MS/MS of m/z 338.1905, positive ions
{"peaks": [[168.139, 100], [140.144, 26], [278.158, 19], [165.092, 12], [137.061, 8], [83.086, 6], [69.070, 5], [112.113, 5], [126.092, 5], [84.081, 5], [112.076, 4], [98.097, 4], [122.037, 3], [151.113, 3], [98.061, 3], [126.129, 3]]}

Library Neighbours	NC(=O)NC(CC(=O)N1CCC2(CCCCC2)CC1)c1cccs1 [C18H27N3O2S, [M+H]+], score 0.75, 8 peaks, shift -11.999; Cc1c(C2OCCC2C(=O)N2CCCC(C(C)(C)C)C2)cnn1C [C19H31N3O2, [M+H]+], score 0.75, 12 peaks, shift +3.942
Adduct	[M+H]+
Neutral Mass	337.1824
Formula	C17H27N3O2S
Smiles	C1CCN(C(=O)CC(NC(N)=O)c2cccs2)CCC1CCC
Instrument	Bruker timsTOF Pro 2
Collision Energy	stepped 20/40/60 eV
Ccs	183.7
